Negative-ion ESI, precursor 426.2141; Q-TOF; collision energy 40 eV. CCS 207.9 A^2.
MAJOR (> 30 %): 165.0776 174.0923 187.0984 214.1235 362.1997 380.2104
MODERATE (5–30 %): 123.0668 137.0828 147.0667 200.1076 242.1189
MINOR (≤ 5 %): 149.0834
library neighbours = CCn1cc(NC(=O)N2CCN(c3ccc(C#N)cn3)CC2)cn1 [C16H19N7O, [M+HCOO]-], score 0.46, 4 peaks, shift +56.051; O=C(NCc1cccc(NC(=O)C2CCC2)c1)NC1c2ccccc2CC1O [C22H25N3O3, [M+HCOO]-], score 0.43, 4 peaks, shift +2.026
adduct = [M+HCOO]-
neutral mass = 381.2165
candidate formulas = C21H27N5O2 (-1.5 ppm), C20H31NO6 (+2.0 ppm), C15H33Cl2N7 (-4.1 ppm); 34 CHNOPSFCl formulas within 10 ppm
formula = C21H27N5O2
fragments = 380.2104 C21H26N5O2-; 362.1997 C21H24N5O-; 214.1235 C14H16NO-; 200.1076 C13H14NO-; 187.0984 C10H11N4-; 174.0923 C11H12NO-; 165.0776 C7H9N4O-; 137.0828 C6H9N4-
smiles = CNc1cc(N2CC(O)CC2CNC(=O)c2ccc3c(c2)CCCC3)ncn1
